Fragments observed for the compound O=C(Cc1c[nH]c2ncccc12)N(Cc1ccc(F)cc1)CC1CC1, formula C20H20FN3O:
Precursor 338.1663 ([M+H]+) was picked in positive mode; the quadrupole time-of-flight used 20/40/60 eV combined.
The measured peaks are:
**0-5%** 104.050, 239.098
**5-30%** 109.045, 159.056
**30-100%** 131.061, 338.167
Collision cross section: 185.3
